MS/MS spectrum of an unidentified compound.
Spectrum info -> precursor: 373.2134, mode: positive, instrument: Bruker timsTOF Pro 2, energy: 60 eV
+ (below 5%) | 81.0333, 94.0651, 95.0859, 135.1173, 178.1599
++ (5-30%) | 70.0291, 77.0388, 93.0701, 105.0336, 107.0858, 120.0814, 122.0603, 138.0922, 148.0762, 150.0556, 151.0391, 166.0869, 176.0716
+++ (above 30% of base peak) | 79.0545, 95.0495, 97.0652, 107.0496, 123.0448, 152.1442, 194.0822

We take [M+H]+, so the intact neutral weighs 373.2134 - 1.0073 = 372.2061 Da.
Against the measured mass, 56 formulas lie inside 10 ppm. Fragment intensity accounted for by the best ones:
C14H28N8O2S +1.4 ppm, 98%
C21H28N2O4 +3.3 ppm, 99%
C15H29N6O3P +6.0 ppm, 99%
Result: C21H28N2O4 (+3.3 ppm, RDBE 9). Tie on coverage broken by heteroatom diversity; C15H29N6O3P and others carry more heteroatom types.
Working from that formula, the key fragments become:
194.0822 C10H12NO3+, loss of C11H17NO
152.1442 C10H18N+, loss of C11H11NO4
150.0556 C8H8NO2+, loss of C13H21NO2
123.0448 C7H7O2+, loss of C14H22N2O2
107.0496 C7H7O+, loss of C14H22N2O3
97.0652 C6H9O+, loss of C15H20N2O3
95.0495 C6H7O+, loss of C15H22N2O3
79.0545 C6H7+, loss of C15H22N2O4
77.0388 C6H5+, loss of C15H24N2O4
Final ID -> O=C1C2C3CCC(O3)C2C(=O)N1C(C)C(=O)N1CC2C3CCC(C3)C2(C)C1 | C21H28N2O4
